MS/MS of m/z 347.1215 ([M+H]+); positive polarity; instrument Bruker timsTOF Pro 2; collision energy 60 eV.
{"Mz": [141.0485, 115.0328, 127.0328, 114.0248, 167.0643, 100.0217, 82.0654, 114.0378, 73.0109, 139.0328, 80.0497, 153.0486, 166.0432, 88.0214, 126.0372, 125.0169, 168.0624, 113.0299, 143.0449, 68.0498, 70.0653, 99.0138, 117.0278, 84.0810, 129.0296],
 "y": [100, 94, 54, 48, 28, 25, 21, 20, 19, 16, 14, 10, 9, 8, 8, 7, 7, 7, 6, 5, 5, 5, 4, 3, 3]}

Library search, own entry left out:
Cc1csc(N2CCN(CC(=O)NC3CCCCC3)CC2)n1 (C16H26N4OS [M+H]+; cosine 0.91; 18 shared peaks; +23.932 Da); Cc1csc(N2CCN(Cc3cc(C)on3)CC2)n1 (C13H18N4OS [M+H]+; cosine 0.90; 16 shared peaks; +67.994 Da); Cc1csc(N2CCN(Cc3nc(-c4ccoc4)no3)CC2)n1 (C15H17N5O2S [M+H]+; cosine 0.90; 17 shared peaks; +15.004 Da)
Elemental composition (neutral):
C13H22N4O3S2
Annotated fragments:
167.0643 C8H11N2S+, 141.0485 C6H9N2S+, 127.0328 C5H7N2S+, 115.0328 C4H7N2S+, 114.0378 C5H8NS+, 114.0248 C4H6N2S+, 100.0217 C4H6NS+, 82.0654 C5H8N+
Lost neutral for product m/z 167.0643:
C5H12N2O3S
Which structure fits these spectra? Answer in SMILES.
Cc1csc(N2CCN(CCS(=O)(=O)CCC(N)=O)CC2)n1
So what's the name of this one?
3-{2-[4-(4-methyl-1,3-thiazol-2-yl)piperazin-1-yl]ethanesulfonyl}propanamide
